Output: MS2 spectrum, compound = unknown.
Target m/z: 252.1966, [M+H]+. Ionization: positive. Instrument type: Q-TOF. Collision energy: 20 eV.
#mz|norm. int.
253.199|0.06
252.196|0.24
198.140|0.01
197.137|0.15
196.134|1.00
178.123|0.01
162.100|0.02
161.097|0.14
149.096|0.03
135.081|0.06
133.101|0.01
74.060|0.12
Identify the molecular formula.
C15H25NO2
Q: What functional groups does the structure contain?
alcohol, secondary amine, benzene ring
Connectivity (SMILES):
CC(C)(C)NCC(O)COc1c(C)cccc1C
